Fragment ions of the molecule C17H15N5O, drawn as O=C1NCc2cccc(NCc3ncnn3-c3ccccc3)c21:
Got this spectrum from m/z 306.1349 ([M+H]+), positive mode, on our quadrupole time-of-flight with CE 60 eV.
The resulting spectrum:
(77.0394, 19),(79.0552, 4),(89.0393, 17),(91.0547, 12),(104.0499, 18),(106.0657, 14),(116.0500, 50),(119.0608, 4),(131.0609, 14),(132.0448, 30),(133.0525, 30),(133.0764, 11),(141.0452, 12),(142.0526, 5),(143.0608, 25),(146.0717, 15),(158.0720, 3),(159.0558, 25),(161.0714, 100)
CCS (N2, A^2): 169.7
